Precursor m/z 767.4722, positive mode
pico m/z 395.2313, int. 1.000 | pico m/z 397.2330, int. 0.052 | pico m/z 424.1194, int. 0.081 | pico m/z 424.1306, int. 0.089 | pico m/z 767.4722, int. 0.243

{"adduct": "[2M+Na]+", "neutral_mass": "372.2413", "formula": "C22H32N2O3", "fragments": "395.2313 C22H32N2NaO3+", "instrument": "Bruker timsTOF Pro 2", "collision_energy": "20 eV", "ccs": "282.1"}
